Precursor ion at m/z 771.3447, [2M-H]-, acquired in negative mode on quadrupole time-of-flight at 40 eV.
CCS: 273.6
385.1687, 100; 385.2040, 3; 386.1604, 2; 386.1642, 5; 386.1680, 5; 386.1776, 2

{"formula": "C20H23FN4O3"}
